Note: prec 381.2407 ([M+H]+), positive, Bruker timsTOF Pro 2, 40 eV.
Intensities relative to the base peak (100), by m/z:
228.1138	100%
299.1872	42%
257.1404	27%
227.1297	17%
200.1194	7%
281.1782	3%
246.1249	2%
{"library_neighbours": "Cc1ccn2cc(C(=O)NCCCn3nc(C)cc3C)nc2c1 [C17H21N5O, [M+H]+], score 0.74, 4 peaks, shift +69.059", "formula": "C21H28N6O", "precursor_ion": "C21H29N6O+", "fragments": "299.1872 C17H23N4O+, 257.1404 C14H17N4O+, 228.1138 C13H14N3O+, 227.1297 C13H15N4+, 200.1194 C12H14N3+", "groups": "amide; pyridine; imidazole", "smiles": "Cc1cc(C(=O)NCC(C)Cn2ccnc2C)c2nc3n(c2n1)CCCCC3"}
